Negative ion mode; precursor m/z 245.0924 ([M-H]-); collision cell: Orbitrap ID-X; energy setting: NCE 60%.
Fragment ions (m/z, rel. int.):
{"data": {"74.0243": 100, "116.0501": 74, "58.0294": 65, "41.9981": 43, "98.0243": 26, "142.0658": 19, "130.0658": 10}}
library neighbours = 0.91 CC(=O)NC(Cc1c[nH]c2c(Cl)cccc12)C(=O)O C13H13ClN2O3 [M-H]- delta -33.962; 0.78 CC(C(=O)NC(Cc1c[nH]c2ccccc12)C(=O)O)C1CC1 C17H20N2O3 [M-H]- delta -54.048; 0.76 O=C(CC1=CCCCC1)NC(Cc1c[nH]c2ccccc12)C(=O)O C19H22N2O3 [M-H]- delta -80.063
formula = C13H14N2O3
smiles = CC(=O)NC(Cc1c[nH]c2ccccc12)C(=O)O
name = N-Acetyl-L-tryptophan
